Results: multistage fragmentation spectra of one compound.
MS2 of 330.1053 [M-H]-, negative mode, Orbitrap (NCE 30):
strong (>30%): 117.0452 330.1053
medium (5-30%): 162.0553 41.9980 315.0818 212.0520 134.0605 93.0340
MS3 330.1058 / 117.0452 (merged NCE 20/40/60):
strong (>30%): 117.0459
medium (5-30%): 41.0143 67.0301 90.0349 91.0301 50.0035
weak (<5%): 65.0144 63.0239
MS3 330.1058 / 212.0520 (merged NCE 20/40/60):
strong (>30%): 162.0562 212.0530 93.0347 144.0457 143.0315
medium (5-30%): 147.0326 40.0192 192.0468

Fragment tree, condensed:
C17H14F2N3O2-, minus C10H9F2NO2 gives C7H5N2-
{"formula": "C17H15F2N3O2", "smiles": "CC(NC(=O)c1ccc2cncn2c1)c1cccc(OC(F)F)c1"}
